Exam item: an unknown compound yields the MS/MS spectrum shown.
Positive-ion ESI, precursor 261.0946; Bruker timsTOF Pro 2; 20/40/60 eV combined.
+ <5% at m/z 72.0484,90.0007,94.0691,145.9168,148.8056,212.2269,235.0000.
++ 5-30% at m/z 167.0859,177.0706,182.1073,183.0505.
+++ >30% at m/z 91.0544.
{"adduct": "[M+H]+", "neutral_mass": "260.0871", "diagnostic_ions": "91.0544 = benzyl/tropylium", "formula": "C15H16O2S", "smiles": "Cc1ccc(S(=O)(=O)Cc2ccccc2)c(C)c1"}
